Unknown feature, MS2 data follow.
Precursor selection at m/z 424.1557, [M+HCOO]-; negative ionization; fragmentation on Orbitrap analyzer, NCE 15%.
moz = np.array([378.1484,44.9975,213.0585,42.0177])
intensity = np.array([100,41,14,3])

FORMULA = C18H23ClFN5O
SMILES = CC(C)Cn1cc(NC(=O)N2CCN(c3ccc(F)cc3Cl)CC2)cn1
